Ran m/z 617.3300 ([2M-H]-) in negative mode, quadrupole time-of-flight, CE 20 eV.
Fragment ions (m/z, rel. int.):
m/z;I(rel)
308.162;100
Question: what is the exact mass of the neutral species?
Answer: 309.1689
Question: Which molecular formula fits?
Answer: C15H23N3O4
Question: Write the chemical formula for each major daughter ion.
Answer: 308.162 C15H22N3O4-
